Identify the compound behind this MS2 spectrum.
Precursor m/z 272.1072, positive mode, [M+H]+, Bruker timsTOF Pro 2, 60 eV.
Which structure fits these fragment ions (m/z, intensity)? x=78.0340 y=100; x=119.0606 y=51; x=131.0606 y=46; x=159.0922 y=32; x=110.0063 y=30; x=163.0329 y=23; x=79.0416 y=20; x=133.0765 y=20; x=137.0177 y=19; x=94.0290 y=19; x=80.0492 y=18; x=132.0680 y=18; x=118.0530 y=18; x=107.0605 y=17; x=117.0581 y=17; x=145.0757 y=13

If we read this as [M+H]+, the neutral should be 272.1072 - 1.0073 = 271.0999 Da.
Of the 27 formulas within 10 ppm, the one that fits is C11H17N3O3S (+3.2 ppm, RDBE 5).
Given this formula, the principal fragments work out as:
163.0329 C8H7N2S+, loss of C3H11NO3
159.0922 C10H11N2+, loss of CH7NO3S
133.0765 C8H9N2+, loss of C3H9NO3S
131.0606 C8H7N2+, loss of C3H11NO3S
119.0606 C7H7N2+, loss of C4H11NO3S
79.0416 C5H5N+, loss of C6H13N2O3S
78.0340 C5H4N+, loss of C6H14N2O3S
Which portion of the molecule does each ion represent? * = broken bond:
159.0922 *c1cccnc1N1CCCC(*)C1
79.0416 *c1cccnc1*
78.0340 *c1cccnc1*
Identified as 2-[3-(hydroxymethyl)piperidin-1-yl]pyridine-3-sulfonamide (C11H17N3O3S); SMILES: NS(=O)(=O)c1cccnc1N1CCCC(CO)C1
